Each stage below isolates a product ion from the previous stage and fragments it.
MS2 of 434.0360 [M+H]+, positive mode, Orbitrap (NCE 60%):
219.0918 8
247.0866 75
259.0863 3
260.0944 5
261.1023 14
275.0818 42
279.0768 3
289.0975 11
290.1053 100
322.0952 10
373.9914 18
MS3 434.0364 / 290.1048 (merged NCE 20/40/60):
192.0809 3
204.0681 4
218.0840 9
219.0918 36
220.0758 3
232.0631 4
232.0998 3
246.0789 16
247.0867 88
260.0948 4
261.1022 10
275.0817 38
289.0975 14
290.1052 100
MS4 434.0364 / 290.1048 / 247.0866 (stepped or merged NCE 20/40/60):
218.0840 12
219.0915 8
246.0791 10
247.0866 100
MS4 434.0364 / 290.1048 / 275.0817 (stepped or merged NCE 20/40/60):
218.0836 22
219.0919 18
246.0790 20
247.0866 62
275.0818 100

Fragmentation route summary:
C18H17IN3O2+, minus H3IN gives C18H14N2O2+, minus C2H3O gives C16H11N2O+
C18H17IN3O2+, minus H3IN gives C18H14N2O2+, minus CH3 gives C17H11N2O2+
1. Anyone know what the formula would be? C18H16IN3O2
2. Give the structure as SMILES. c1(C)cc(I)cc2c(Nc3cccc(OC)c3)c(C(N)=O)cnc12
3. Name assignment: 6-iodo-4-(3-methoxyphenylamino)-8-methylquinoline-3-carboxamide
